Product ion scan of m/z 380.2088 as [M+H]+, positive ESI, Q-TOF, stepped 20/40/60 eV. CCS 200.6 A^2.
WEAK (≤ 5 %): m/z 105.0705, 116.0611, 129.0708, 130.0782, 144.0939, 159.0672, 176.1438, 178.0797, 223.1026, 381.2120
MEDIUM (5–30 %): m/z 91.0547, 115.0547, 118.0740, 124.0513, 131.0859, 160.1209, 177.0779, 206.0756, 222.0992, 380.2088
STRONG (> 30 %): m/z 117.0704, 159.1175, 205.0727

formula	C21H25N5O2
smiles	Cn1ncc2c(=O)[nH]c(CCC(=O)NC3CCC(C)(C)c4ccccc43)nc21
